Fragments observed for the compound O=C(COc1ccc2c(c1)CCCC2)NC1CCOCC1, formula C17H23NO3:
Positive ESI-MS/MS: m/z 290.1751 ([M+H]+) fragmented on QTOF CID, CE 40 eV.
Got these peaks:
{161.097, 100} {131.086, 96} {91.054, 55} {133.101, 25} {149.096, 17} {105.070, 13}
{107.049, 12} {143.087, 11} {116.062, 11} {67.055, 10} {129.070, 10} {120.057, 8}
{148.088, 6} {85.065, 6} {98.060, 5}
